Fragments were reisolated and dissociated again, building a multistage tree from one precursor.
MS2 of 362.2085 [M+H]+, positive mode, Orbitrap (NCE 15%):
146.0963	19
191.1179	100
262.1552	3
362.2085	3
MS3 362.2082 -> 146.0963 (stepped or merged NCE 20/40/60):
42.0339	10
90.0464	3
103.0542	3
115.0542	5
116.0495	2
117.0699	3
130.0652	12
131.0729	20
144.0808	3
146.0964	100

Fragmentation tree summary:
C19H28N3O4+ -(C9H16N2O4)-> C10H12N+
{"formula": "C19H27N3O4", "class": "Carboxylic acids and derivatives / Amino acids, peptides, and analogues", "smiles": "C1CN(C)C(=O)C(NC(=O)C(C)NC(=O)C(O)C(C)C)c2ccccc21", "name": "Semagacestat"}
